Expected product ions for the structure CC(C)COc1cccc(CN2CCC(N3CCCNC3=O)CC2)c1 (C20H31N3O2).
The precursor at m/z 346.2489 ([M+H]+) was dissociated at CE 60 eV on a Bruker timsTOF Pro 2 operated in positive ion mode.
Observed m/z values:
less abundant	79.054 [C6H7+]	91.055 [C7H7+]	163.112 [C11H15O+]	139.087 [C7H11N2O+]	93.070 [C7H9+]
abundant	107.050 [C7H7O+]	77.039 [C6H5+]
